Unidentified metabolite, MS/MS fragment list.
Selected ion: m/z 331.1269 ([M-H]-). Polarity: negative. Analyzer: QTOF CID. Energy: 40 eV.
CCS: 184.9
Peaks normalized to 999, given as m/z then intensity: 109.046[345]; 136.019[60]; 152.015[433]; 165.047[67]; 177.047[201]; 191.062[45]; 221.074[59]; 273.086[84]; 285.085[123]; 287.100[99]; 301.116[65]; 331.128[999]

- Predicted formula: C18H18F2N2O2
- Inferred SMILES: Cc1cc(C(=O)Nc2cc(F)cc(N3CCOCC3)c2)ccc1F
